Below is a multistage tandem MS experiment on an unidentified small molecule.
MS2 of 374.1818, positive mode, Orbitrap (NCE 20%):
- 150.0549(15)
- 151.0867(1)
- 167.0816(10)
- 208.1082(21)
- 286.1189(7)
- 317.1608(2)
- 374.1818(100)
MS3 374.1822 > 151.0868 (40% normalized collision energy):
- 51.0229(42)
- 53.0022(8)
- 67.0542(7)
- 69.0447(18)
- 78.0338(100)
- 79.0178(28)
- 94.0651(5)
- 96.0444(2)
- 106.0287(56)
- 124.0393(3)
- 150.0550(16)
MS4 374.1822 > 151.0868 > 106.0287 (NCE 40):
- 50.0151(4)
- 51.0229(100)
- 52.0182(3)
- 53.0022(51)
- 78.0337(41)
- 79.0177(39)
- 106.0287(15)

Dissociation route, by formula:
C18H24N5O4+ -(C10H13N3O3)-> C8H11N2O+ -(C2H7N)-> C6H4NO+
Adduct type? [M+H]+. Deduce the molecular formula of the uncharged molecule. C18H23N5O4. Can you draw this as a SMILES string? Cn1c(N2CCC(NCc3cc4c(cn3)OCCO4)C2)cc(=O)n(C)c1=O.
